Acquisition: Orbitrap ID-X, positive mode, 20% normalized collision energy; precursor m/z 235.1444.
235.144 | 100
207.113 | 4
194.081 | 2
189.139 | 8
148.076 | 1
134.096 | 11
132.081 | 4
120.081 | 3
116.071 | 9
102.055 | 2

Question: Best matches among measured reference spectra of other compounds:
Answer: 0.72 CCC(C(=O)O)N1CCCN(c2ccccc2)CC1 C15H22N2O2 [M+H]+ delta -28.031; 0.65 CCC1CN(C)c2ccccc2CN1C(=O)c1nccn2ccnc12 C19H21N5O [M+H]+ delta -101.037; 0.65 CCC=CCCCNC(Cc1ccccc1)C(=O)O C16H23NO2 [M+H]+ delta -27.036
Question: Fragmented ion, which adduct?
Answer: [M+H]+
Question: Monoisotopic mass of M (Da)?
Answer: 234.1368
Question: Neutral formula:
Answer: C13H18N2O2
Question: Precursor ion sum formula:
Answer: C13H19N2O2+
Question: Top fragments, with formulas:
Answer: 207.113 C11H15N2O2+; 189.139 C12H17N2+; 134.096 C9H12N+; 132.081 C9H10N+; 116.071 C5H10NO2+
Question: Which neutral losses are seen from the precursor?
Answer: C2H4 (ethylene) to 207.113, CH2O2 (formic acid (or H2O + CO)) to 189.139
Question: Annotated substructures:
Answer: carboxylic acid; tertiary amine; aniline nitrogen; benzene ring
Question: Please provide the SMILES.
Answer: O=C(O)CN1CCCN(c2ccccc2)CC1
